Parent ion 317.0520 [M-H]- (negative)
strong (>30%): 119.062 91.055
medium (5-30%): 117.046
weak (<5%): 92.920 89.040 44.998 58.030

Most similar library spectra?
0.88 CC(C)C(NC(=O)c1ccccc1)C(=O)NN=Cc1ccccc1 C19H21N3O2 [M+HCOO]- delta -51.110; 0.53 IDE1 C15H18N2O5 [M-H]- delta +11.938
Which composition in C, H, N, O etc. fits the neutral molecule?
C16H15ClN2OS
Fragment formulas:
119.062 C7H7N2-, 117.046 C7H5N2-, 91.055 C7H7-
Top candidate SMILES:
O=C(CSCc1ccc(Cl)cc1)NN=Cc1ccccc1
MS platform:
Orbitrap ID-X
Energy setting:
NCE 60%
